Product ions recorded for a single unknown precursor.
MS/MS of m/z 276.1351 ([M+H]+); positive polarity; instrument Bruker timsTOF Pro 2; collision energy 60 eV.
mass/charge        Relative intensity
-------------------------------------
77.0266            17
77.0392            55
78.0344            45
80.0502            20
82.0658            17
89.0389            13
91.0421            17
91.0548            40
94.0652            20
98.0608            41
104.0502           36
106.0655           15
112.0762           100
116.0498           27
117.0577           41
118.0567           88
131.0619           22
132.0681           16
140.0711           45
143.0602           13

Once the [M+H]+ adduct is accounted for, M = 276.1351 - 1.0073 = 275.1278 Da.
The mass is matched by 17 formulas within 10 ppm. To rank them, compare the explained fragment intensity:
C14H17N3O3 +3.0 ppm, 84%
C8H18N7O2P +6.8 ppm, 81%
C11H21N3O3S -9.2 ppm, 75%
Candidate C14H17N3O3 preferred (+3.0 ppm, RDBE 8); candidates such as C8H18N7O2P achieve the same coverage only with more heteroatom kinds.
Reading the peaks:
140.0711 C7H10NO2+, loss of C7H8N2O
131.0619 C8H7N2+, loss of C6H11NO3
112.0762 C6H10NO+, loss of C8H8N2O2
104.0502 C7H6N+, loss of C7H12N2O3
98.0608 C5H8NO+, loss of C9H10N2O2
78.0344 C5H4N+, loss of C9H14N2O3
77.0392 C6H5+, loss of C8H13N3O3
Here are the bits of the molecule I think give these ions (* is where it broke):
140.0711 *C(=O)N1CCOCC12CC2
112.0762 *N1CCOCC12CC2
78.0344 *c1ccc(*)nc1
The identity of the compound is CNC(=O)c1ccc(C(=O)N2CCOCC23CC3)cn1, formula C14H17N3O3.
